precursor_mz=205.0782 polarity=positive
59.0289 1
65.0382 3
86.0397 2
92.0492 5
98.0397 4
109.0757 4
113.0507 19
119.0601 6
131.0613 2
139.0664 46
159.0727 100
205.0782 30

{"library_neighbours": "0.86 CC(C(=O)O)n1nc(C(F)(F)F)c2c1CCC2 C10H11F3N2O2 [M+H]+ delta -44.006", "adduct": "[M+H]+", "neutral_mass": "204.0710", "formula": "C8H10F2N2O2", "precursor_ion": "C8H11F2N2O2+", "fragments": "159.0727 C7H9F2N2+, 139.0664 C7H8FN2+, 119.0601 C7H7N2+, 113.0507 C5H6FN2+, 109.0757 C6H9N2+, 98.0397 C5H5FN+, 92.0492 C6H6N+", "neutral_losses": "CH2O2 (formic acid (or H2O + CO)) to 159.0727", "groups": "carboxylic acid; pyrazole", "smiles": "Cc1cc(C(F)F)nn1C(C)C(=O)O", "instrument": "Orbitrap ID-X", "collision_energy": "NCE 20/30/60 merged"}
